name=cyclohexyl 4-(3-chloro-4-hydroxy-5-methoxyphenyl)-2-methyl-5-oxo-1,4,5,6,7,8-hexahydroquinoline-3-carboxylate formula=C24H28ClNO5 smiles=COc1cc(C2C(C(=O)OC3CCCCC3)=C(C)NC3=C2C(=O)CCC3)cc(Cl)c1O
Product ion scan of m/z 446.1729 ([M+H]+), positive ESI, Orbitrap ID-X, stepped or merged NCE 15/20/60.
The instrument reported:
strong (>30%): 206.081 [C11H12NO3+] 288.159 [C17H22NO3+]
medium (5-30%): 188.071 [C11H10NO2+]
weak (<5%): 152.026 160.076 [C10H10NO+] 309.029 308.026
